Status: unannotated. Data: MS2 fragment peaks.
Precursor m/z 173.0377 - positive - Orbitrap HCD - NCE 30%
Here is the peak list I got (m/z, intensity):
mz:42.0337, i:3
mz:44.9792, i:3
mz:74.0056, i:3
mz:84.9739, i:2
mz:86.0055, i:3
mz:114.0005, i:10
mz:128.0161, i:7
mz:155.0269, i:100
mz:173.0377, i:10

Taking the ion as [M+H]+, the neutral mass is 173.0377 - 1.0073 = 172.0304 Da.
Formula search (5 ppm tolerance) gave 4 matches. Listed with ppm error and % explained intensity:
C5H10ClFO3 +1.0 ppm, 76%
C6H8N2O2S -1.3 ppm, 100%
C4H10FO4P +2.0 ppm, 0%
C4H2F2N6 -2.8 ppm, 0%
C6H8N2O2S explains m/z 114.0005 as C4H4NOS+, a fragment for which C5H10ClFO3 has no subformula.
We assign C6H8N2O2S, which fits the MS/MS peaks best (-1.3 ppm; RDBE = 4).
Sub-formulas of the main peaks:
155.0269 C6H7N2OS+, loss of water (H2O)
128.0161 C5H6NOS+, loss of CH3NO
114.0005 C4H4NOS+, loss of C2H5NO
Structural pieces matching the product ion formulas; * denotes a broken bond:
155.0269 *C(=O)c1c(C)nsc1NC
128.0161 *C(=O)c1c(C)nsc1*
Identified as CNc1snc(C)c1C(=O)O (molecular formula C6H8N2O2S).
